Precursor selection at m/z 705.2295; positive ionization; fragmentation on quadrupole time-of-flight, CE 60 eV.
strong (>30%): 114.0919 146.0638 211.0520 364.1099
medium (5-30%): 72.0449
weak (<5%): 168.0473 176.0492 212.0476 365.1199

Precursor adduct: [2M+Na]+
Predicted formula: C18H19N3O2S
Enter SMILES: CN(C)C(=O)CCCSc1nnc(-c2cccc3ccccc23)o1
